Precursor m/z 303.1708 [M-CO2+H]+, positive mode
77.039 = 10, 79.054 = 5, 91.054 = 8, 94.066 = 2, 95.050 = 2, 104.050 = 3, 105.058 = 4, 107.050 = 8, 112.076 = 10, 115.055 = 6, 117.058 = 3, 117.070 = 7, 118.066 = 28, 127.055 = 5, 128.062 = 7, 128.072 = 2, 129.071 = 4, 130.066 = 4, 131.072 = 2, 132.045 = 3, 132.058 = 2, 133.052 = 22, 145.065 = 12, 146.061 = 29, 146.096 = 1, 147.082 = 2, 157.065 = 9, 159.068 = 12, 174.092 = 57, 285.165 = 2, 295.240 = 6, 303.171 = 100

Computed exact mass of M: 346.1529. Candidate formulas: C18H22N2O5 (+1.4 ppm), C10H26N4O7S (+3.3 ppm), C16H27O6P (-3.4 ppm), C10H27ClN6O3S (-5.9 ppm), C15H26N2O5S (-8.3 ppm); 68 CHNOPSFCl formulas within 10 ppm. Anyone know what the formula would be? C18H22N2O5. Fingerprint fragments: 91.054 = benzyl/tropylium, 77.039 = phenyl. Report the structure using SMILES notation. OC(=O)CCN(C(=O)C1CNC(=O)c2ccccc21)C1CCOCC1. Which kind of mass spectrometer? Bruker timsTOF Pro 2. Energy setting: 20/40/60 eV combined. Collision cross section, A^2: 167.3.
